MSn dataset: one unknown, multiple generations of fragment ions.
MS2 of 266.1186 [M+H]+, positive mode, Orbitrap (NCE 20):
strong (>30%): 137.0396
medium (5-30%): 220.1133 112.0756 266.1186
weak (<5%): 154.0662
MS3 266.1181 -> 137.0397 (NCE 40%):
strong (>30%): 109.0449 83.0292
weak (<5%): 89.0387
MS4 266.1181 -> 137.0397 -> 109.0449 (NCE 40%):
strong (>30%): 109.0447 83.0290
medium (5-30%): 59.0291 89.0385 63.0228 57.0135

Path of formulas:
C14H17FNO3+ -(C6H11NO2)-> C8H6FO+ -(CO)-> C7H6F+
1. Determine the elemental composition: C14H16FNO3
2. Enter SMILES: Cc1ccc(F)cc1C(=O)NC1CCC(C(=O)O)C1
